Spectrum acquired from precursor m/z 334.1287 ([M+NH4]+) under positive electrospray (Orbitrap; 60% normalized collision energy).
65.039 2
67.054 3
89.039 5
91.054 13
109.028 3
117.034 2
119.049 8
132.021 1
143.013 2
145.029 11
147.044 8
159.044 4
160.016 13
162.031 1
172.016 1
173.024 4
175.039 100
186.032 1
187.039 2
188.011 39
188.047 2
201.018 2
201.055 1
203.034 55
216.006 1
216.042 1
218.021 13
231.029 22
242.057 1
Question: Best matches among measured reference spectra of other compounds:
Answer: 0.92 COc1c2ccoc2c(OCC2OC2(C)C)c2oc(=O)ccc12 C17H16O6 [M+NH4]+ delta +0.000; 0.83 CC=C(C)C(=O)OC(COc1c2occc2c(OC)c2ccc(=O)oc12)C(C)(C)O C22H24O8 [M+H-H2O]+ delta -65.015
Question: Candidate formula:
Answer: C17H16O6
Question: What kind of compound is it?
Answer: Furanocoumarins
Question: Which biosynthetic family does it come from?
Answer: Shikimates and Phenylpropanoids > Coumarins > Furocoumarins
Question: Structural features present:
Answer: alcohol, methoxy, benzene ring, furan
Question: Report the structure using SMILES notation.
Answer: C=C(C)C(O)COc1c2ccoc2c(OC)c2oc(=O)ccc12
Question: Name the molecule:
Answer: Apaensin
Question: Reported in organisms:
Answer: Angelica dahurica
